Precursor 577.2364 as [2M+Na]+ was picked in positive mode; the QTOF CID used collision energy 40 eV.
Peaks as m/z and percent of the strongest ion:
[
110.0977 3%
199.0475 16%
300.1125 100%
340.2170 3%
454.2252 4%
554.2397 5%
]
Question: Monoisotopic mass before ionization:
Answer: 277.1227
Question: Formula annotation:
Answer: C14H16FN3O2
Question: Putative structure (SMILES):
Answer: Cc1ccn2cc(C(=O)N3CC(F)CC3CO)nc2c1
